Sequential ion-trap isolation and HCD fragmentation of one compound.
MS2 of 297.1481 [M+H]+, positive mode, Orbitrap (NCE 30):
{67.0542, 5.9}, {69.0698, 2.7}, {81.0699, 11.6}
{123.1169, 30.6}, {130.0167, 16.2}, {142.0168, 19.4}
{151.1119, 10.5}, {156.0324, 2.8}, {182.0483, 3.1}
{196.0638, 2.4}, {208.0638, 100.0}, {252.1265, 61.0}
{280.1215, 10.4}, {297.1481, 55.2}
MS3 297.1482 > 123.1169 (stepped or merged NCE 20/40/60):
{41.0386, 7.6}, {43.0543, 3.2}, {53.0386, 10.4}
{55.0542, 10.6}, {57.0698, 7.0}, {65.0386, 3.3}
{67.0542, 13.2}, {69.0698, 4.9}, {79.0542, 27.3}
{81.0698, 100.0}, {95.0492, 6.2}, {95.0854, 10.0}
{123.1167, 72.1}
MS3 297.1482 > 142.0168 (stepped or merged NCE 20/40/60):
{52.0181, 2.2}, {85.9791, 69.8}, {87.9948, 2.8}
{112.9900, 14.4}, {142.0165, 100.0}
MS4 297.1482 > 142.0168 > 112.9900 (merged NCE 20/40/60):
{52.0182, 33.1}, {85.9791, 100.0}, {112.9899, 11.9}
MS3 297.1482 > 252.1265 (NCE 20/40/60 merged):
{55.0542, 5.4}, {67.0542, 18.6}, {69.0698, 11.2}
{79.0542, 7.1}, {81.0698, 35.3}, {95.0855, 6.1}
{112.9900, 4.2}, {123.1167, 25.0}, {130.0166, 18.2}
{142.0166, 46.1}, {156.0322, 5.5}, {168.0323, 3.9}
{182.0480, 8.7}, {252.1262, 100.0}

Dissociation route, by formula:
C14H22ClN4O+ -(C5H7ClN4O)-> C9H15+
C14H22ClN4O+ -(C9H17NO)-> C5H5ClN3+ -(CH3N)-> C4H2ClN2+
C14H22ClN4O+ -(CH3NO)-> C13H19ClN3+
- Formula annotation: C14H21ClN4O
- Predicted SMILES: CC(C)(CC1CCCN(c2ncncc2Cl)C1)C(N)=O
